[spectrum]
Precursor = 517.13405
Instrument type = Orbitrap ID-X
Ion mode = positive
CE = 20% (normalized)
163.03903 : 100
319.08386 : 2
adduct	[M+H]+
formula	C25H24O12
smiles	O=C(C=Cc1ccc(O)c(O)c1)OC1CC(OC(=O)C=Cc2ccc(O)c(O)c2)(C(=O)O)CC(O)C1O
name	Cynarin
